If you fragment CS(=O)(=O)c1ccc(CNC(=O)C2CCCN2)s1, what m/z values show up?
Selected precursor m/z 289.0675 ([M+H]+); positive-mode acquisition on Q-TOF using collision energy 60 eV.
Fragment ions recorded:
136.022 23 C7H6NS+
113.006 999
96.004 23 C5H4S+
94.995 23 C5H3S+
85.011 485 C4H5S+
84.003 83 C4H4S+
70.066 916 C4H8N+
68.050 54 C4H6N+
Ion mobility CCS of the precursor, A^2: 169.9
